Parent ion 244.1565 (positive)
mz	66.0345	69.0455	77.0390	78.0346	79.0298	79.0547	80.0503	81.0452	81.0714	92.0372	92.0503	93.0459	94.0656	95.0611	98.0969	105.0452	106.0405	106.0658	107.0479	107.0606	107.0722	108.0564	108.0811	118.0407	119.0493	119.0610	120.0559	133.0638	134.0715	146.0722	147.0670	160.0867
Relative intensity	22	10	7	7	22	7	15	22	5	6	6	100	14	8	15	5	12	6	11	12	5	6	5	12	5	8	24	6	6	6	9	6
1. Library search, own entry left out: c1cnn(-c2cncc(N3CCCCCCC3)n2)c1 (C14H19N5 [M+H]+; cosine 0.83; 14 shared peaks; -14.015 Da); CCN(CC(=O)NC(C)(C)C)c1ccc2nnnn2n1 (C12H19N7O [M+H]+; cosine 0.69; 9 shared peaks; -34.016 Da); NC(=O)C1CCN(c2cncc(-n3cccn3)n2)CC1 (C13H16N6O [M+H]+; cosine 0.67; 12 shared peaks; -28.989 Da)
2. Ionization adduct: [M+H]+
3. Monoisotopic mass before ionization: 243.1484
4. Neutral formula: C13H17N5
5. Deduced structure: CC1CCCN(c2cncc(-n3cccn3)n2)C1
6. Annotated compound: 2-(3-methylpiperidin-1-yl)-6-(1H-pyrazol-1-yl)pyrazine
7. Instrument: Bruker timsTOF Pro 2
8. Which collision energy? 60 eV
9. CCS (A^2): 158.5
